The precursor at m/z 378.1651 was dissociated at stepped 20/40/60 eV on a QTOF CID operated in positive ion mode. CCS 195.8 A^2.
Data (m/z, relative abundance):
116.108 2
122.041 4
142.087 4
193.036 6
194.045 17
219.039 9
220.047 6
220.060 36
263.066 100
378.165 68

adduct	[M+H]+
formula	C19H24FN3O2S
smiles	Cc1nc(-c2ccc(F)cc2)sc1C(C)NC(=O)N1CCC(CO)CC1
name	N-{1-[2-(4-fluorophenyl)-4-methyl-1,3-thiazol-5-yl]ethyl}-4-(hydroxymethyl)piperidine-1-carboxamide
